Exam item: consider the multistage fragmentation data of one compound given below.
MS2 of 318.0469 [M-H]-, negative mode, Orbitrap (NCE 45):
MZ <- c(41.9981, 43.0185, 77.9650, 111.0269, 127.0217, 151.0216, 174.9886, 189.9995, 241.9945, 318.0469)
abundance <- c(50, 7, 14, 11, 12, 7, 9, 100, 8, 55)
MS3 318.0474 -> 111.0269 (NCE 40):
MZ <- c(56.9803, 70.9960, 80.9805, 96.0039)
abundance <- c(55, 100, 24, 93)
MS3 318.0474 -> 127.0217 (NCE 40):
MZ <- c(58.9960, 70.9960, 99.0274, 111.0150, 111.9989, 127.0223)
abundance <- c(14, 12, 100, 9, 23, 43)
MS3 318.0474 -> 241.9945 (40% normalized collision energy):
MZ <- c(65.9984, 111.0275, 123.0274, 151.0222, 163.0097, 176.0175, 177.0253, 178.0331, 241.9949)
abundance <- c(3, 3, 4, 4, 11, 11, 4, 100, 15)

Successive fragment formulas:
C12H16NO5S2- -(C6H9NO5S)-> C6H7S-
C12H16NO5S2- -(C3H8O2)-> C9H8NO3S2-
Provide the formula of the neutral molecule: C12H17NO5S2. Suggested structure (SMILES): Cc1cc(S(=O)(=O)NC(=O)CC2OCCCO2)sc1C.
